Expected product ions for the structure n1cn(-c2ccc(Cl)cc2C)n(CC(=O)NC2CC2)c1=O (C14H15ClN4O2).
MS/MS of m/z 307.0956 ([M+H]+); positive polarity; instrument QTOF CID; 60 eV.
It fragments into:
89.039 15 C7H5+
90.046 12 C7H6+
116.050 8
117.058 100
125.016 37 C7H6Cl+
152.027 13
167.037 12
179.037 8
